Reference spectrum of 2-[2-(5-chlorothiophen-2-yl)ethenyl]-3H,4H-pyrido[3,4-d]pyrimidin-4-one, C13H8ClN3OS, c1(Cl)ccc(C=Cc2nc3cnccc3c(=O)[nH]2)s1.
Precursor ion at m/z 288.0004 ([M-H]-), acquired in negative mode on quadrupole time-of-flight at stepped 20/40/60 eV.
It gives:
Major (> 30 %)	252.0247; 288.0013
Moderate (5–30 %)	183.0445; 207.0431; 208.0516; 220.0517; 251.0157
Minor (≤ 5 %)	192.0568
CCS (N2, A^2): 164.7
